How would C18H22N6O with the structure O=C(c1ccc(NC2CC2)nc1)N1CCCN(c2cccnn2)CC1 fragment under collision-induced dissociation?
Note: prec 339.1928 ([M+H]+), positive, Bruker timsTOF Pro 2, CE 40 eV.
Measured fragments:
DOMINANT [above 30% of base peak]: 161.0720 [C9H9N2O+] | INTERMEDIATE [5-30%]: 106.0661; 118.0534 [C7H6N2+]; 133.0771 [C8H9N2+]; 134.0610
CCS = 181.1
